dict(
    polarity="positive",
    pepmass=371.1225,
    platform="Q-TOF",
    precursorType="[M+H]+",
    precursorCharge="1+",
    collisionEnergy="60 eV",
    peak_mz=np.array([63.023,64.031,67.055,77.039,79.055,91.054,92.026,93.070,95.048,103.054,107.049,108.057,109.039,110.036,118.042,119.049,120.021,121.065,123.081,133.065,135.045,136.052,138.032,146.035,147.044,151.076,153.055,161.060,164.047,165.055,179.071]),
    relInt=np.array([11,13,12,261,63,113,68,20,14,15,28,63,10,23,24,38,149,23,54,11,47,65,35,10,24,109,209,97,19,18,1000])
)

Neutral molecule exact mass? 370.1140. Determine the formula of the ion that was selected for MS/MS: C17H18F3N2O4+. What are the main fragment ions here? 179.071 C10H11O3+; 161.060 C10H9O2+; 153.055 C8H9O3+; 151.076 C9H11O2+; 120.021 C7H4O2+; 92.026 C6H4O+; 91.054 C7H7+; 77.039 C6H5+. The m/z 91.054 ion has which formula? C7H7+. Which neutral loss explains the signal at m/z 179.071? C7H7F3N2O. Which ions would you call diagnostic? 91.054 = benzyl/tropylium, 77.039 = phenyl. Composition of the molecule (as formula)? C17H17F3N2O4. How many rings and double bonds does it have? 9. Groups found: methoxy; aniline nitrogen; benzene ring; pyridine; trifluoromethyl. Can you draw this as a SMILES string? COc1cc(CNc2ccc(OCC(F)(F)F)nc2)cc2c1OCCO2.
